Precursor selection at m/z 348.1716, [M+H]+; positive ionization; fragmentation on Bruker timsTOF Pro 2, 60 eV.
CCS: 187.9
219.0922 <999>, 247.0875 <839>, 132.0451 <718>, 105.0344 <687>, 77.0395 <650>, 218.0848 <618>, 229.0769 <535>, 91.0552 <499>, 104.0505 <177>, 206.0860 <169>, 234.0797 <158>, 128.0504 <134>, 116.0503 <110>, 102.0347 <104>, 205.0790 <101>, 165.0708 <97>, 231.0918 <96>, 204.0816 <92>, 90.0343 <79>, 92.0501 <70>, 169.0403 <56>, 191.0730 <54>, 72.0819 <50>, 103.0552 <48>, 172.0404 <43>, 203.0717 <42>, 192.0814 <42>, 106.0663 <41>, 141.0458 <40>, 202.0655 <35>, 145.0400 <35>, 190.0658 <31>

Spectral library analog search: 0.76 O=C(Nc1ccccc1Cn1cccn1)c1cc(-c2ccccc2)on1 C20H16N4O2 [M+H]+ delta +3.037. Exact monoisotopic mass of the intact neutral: 347.1634. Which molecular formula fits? C21H21N3O2. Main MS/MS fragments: 247.0875 C16H11N2O+; 219.0922 C15H11N2+; 132.0451 C8H6NO+; 105.0344 C7H5O+; 77.0395 C6H5+. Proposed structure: O=C(Nc1ccccc1CN1CCCC1)c1cc(-c2ccccc2)on1.
